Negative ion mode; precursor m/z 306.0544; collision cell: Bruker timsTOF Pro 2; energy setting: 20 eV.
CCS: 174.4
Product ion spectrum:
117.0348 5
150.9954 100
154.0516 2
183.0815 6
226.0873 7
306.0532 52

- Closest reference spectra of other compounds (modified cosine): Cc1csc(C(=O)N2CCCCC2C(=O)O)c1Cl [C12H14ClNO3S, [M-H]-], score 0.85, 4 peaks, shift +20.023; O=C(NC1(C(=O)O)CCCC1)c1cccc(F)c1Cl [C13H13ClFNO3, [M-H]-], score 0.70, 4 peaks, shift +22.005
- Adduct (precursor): [M-H]-
- Possible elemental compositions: C15H14ClNO4 (+1.8 ppm), C13H10FN3O5 (+4.0 ppm), C8H19ClFN3O2S2 (+8.3 ppm); 63 CHNOPSFCl formulas within 10 ppm
- Provide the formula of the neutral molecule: C15H14ClNO4
- Formula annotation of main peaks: 226.0873 C14H12NO2-, 150.9954 C8H4ClO-, 117.0348 C8H5O-
- For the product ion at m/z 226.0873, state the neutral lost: CHClO2
- Identify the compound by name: 2-[(3-chloro-1-benzofuran-2-yl)formamido]-2-cyclopropylpropanoic acid
- 2D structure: CC(NC(=O)c1oc2ccccc2c1Cl)(C(=O)O)C1CC1
